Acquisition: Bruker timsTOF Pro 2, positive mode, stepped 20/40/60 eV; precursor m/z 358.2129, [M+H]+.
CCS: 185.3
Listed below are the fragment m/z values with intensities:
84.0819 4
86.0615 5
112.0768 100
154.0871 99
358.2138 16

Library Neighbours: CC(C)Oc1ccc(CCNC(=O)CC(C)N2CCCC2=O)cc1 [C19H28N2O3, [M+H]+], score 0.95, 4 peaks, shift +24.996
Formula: C20H27N3O3
Diagnostic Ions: 84.0819 = tetrahydropyridinium (piperidine type)
Smiles: CC(CC(=O)N1CCC(C(=O)Nc2ccccc2)CC1)N1CCCC1=O
